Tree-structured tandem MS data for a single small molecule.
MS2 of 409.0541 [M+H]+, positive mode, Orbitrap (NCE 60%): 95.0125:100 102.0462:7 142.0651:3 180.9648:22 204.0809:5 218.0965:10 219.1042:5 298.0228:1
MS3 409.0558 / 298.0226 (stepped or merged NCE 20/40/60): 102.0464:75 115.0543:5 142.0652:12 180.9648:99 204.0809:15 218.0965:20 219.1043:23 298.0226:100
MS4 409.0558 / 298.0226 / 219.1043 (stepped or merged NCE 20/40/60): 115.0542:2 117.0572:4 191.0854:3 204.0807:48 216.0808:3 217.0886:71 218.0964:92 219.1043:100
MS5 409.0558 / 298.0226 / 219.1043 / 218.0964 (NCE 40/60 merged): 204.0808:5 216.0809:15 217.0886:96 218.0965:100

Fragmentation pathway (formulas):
C21H18BrN2O2+, minus C5H5NO2 gives C16H13BrN+, minus Br gives C16H13N+, minus H gives C16H12N+
What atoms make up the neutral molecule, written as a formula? C21H17BrN2O2. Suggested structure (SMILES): c1ccoc1C(=O)NCC(c1ccc(Br)cc1)c1c[nH]c2ccccc12.
